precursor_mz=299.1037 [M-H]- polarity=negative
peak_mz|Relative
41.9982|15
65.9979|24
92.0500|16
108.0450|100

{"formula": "C16H16N2O4", "groups": "carboxylic acid; amide; benzene ring", "smiles": "O=C(O)CCc1ccc(NC(=O)c2cc(C3CC3)on2)cc1", "name": "3-[4-(5-cyclopropyl-1,2-oxazole-3-amido)phenyl]propanoic acid", "instrument": "Orbitrap ID-X", "collision_energy": "NCE 60%"}
